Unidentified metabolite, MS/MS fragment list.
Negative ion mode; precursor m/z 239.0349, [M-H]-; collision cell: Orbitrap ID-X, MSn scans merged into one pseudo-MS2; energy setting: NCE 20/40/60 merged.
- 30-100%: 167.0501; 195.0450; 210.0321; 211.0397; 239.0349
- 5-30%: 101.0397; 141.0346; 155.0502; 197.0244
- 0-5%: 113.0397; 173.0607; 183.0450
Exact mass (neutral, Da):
240.0423
Elemental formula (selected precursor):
C14H7O4-
What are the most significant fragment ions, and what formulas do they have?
211.0397 C13H7O3-; 210.0321 C13H6O3-; 195.0450 C13H7O2-; 183.0450 C12H7O2-; 167.0501 C12H7O-
Based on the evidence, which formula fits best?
C14H8O4
Chemotaxonomic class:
Anthracenes
How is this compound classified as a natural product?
Polyketides > Polycyclic aromatic polyketides
What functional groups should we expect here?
ketone; phenol; benzene ring
Report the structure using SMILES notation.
O=C1c2ccccc2C(=O)c2c(O)cc(O)cc21
What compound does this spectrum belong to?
Xanthopurpurin
